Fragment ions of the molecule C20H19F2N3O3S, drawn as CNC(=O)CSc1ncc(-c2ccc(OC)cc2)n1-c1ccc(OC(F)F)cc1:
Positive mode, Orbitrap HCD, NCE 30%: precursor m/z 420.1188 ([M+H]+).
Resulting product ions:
|m/z|intensità %|
|:-:|:-:|
|123.043|7|
|288.083|3|
|347.066|27|
|361.082|5|
|389.077|100|
|420.119|18|
